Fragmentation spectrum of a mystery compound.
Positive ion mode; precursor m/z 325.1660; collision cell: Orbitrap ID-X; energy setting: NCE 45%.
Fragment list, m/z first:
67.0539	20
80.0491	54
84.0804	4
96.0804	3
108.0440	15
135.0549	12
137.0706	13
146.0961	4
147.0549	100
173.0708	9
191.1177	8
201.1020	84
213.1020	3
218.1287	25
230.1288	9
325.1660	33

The [M+H]+ assignment implies a neutral mass of 325.1660 - 1.0073 = 324.1587 Da.
There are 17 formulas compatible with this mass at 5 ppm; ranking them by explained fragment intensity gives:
C18H20N4O2 +0.3 ppm, 100%
C15H21FN4O3 -3.2 ppm, 99%
C16H25N2O3P -4.8 ppm, 90%
Fragment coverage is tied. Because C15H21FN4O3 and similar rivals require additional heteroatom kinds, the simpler C18H20N4O2 is chosen (+0.3 ppm; RDBE 11).
The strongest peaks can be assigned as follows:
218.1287 C12H16N3O+, loss of C6H5NO
201.1020 C12H13N2O+, loss of C6H8N2O
173.0708 C10H9N2O+, loss of C8H12N2O
147.0549 C8H7N2O+, loss of C10H14N2O
137.0706 C7H9N2O+, loss of C11H12N2O
135.0549 C7H7N2O+, loss of C11H14N2O
108.0440 C6H6NO+, loss of C12H15N3O
80.0491 C5H6N+, loss of C13H15N3O2
67.0539 C5H7+, loss of C13H14N4O2
Parts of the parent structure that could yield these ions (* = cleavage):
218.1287 *NCC1CCCN1c1nc2ccccc2o1
201.1020 *CC1CCCN1c1nc2ccccc2o1
173.0708 *CCCN(*)c1nc2ccccc2o1
147.0549 *CN(*)c1nc2ccccc2o1
With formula C18H20N4O2, the structure that explains the spectrum is O=C(Cn1cccc1)NCC1CCCN1c1nc2ccccc2o1.
Because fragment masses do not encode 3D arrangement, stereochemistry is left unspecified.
